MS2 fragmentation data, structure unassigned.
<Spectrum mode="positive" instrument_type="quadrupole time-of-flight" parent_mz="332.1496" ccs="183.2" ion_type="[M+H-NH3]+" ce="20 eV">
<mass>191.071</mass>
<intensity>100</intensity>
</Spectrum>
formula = C18H24N2O5
smiles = COCC1(C(N)=O)CCCN1C(=O)c1ccc(OC2CC2)cc1OC
